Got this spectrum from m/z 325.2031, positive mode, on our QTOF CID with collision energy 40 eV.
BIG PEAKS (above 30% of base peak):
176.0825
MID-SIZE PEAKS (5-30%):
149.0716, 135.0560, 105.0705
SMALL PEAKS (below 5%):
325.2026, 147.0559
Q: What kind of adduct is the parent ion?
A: [M+H]+
Q: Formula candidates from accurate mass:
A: C11H26ClFN8 (+1.6 ppm), C19H24N4O (+2.5 ppm), C12H29N4O4P (+9.8 ppm); 24 CHNOPSFCl formulas within 10 ppm
Q: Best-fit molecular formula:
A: C19H24N4O
Q: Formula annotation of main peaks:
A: 176.0825 C9H10N3O+; 149.0716 C8H9N2O+; 105.0705 C8H9+
Q: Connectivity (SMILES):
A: CCN(CCc1ccccc1)Cc1nc(N)c2c(C)c(C)oc2n1
